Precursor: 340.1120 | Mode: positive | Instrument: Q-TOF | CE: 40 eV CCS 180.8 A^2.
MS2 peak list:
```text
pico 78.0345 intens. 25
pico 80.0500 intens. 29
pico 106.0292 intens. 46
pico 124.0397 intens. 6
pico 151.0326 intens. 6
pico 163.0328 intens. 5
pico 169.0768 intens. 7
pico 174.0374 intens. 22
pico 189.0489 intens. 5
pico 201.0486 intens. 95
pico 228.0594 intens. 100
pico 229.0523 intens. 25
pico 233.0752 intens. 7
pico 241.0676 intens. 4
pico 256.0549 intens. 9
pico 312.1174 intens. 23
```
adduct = [M+H]+
formula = C18H17N3O2S
smiles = O=C(c1ccncc1)N(CC1CCCO1)c1nc2ccccc2s1
